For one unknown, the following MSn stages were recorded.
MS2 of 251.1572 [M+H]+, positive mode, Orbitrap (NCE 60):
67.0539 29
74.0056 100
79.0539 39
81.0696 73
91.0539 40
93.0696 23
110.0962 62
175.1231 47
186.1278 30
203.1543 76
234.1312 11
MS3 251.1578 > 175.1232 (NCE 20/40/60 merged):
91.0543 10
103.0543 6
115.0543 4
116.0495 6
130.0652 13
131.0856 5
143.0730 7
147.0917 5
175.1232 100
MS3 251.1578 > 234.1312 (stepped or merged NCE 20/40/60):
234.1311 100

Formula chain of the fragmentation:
C14H23N2S+ -(C3H8S)-> C11H15N2+
C14H23N2S+ -(H3N)-> C14H20NS+
Q: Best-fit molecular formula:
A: C14H22N2S
Q: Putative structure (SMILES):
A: CSC1=NC2(CCCCC2)C2=C(CCCC2)N1
